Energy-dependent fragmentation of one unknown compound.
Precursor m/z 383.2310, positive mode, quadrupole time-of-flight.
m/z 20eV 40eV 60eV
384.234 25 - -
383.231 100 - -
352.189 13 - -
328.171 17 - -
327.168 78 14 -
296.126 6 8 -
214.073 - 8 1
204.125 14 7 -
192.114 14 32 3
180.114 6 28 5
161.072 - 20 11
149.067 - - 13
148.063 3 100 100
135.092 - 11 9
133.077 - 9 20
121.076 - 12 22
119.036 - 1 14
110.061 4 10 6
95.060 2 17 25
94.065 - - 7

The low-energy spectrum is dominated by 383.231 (C19H27N8O+), the high-energy spectrum by 148.063 (C6H6N5+).
What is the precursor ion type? [M+H]+. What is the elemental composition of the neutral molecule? C19H26N8O. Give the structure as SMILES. CN1C(=O)CC(CNc2ncnc3c2cnn3C(C)(C)C)C1c1cnn(C)c1.
